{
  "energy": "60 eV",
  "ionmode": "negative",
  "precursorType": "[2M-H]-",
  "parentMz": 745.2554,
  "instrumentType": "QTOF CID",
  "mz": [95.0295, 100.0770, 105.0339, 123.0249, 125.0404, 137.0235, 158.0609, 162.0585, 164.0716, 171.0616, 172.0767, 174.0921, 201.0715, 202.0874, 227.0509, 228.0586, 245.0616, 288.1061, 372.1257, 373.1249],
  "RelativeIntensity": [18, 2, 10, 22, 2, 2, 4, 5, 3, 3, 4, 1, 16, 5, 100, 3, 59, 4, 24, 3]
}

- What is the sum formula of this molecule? C20H20FNO5
- What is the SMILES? O=C(O)CC1CN(C(=O)c2ccccc2OCc2ccc(F)cc2)CCO1
- Assigned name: 2-(4-{2-[(4-fluorophenyl)methoxy]benzoyl}morpholin-2-yl)acetic acid
